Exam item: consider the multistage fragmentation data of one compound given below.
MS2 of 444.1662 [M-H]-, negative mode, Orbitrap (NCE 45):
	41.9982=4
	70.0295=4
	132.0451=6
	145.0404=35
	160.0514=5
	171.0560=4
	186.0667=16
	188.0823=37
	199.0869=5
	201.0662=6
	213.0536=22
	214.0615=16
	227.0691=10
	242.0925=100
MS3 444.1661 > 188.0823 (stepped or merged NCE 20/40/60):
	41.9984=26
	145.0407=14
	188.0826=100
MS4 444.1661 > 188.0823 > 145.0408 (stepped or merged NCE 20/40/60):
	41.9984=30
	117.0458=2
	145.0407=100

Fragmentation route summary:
C24H22N5O4- -(C14H12N2O3)-> C10H10N3O- -(C2H5N)-> C8H5N2O-
- Identify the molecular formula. C24H23N5O4
- Biosynthetic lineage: Alkaloids / Anthranilic acid alkaloids / Quinazoline alkaloids
- Structural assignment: CC1NC2N(C1=O)c1ccccc1C2(O)CC1C(=O)NC(C)c2nc3ccccc3c(=O)n21
- Substance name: Fumiquinazoline a
